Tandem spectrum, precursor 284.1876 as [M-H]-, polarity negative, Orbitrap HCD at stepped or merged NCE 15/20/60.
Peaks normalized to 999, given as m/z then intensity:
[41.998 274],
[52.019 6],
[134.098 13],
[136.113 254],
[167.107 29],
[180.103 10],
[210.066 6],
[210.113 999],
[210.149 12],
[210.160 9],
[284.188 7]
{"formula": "C15H27NO4", "smiles": "CC(C)(C)OC(=O)NC(CCC1CCCCC1)C(=O)O"}
